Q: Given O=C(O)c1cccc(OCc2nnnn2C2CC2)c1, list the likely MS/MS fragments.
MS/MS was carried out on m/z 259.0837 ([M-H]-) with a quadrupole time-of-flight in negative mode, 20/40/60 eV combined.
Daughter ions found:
Major [over 30%]:
93.034 259.083 175.063 92.026
Moderate [5 to 30%]:
132.045 176.037 136.016 143.048 132.041 107.050
Minor [up to 5%]:
81.043 145.041 149.025 154.056 120.045 131.035 145.066 132.052 106.042 119.052
CCS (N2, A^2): 165.9
